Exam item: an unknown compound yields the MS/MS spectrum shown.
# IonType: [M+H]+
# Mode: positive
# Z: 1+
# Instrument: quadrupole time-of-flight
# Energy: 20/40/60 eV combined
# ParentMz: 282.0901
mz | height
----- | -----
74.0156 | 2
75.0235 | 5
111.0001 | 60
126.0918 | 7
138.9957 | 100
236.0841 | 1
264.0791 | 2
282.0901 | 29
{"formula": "C14H16ClNO3", "smiles": "CC1CC(C(=O)O)CCN1C(=O)c1cccc(Cl)c1"}
